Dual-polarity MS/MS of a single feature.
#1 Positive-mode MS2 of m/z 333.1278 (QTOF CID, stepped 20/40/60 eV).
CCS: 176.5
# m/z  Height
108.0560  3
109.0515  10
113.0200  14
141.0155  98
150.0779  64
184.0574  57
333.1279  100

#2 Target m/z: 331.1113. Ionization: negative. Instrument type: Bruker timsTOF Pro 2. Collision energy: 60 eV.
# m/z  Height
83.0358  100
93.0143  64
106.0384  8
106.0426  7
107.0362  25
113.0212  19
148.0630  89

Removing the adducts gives 332.1205 from 333.1278 as [M+H]+; 332.1186 from 331.1113 as [M-H]-.
Molecular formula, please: C15H14F2N6O
Write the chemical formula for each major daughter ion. from the [M-H]- precursor, 148.0630 C6H6N5-; 113.0212 C6H3F2-; 93.0143 C6H2F-
Give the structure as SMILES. Cc1cc(NCCNC(=O)c2ccc(F)cc2F)n2ncnc2n1
